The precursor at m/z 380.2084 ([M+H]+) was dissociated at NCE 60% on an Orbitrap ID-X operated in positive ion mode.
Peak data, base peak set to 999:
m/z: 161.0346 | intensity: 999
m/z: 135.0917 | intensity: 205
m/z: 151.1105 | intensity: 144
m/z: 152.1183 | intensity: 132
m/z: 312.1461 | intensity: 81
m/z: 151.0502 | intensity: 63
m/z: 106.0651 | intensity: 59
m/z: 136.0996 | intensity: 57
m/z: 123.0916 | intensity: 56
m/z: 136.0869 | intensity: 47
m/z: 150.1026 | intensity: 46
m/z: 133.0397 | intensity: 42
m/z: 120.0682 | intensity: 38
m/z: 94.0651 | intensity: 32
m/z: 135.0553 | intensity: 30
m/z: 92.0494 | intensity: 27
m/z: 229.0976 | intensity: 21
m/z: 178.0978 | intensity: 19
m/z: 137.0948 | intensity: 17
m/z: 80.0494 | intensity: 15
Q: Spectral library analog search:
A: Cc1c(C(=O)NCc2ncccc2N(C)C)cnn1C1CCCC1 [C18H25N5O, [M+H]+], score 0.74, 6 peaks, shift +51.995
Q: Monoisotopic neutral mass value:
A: 379.2008
Q: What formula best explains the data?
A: C21H25N5O2
Q: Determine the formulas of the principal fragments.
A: 161.0346 C8H5N2O2+, 151.1105 C8H13N3+, 135.0917 C8H11N2+
Q: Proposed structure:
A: CN(C)c1cc(CNC(=O)c2ccc3c(c2)[nH]c(=O)n3C2CCCC2)ccn1
